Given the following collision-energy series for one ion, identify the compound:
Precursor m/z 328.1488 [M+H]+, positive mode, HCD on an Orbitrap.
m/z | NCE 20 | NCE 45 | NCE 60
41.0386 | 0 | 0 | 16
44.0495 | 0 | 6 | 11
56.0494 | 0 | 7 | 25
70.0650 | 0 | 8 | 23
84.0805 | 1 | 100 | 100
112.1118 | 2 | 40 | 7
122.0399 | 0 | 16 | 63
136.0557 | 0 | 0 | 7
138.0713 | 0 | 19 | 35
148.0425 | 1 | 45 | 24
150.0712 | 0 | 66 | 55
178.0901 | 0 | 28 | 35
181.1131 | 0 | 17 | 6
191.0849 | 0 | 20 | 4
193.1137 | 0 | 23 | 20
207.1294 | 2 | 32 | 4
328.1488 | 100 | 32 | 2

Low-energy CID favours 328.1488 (C15H23FN3O2S+), whereas high-energy CID favours 84.0805 (C5H10N+).
Key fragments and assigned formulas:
207.1294 C12H16FN2+, 193.1137 C11H14FN2+, 191.0849 C7H15N2O2S+, 181.1131 C10H14FN2+, 150.0712 C9H9FN+, 148.0425 C5H10NO2S+, 138.0713 C8H9FN+, 122.0399 C7H5FN+
Identify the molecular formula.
C15H22FN3O2S
Can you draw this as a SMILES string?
O=S(=O)(NCCN1CCN(c2ccc(F)cc2)CC1)C1CC1
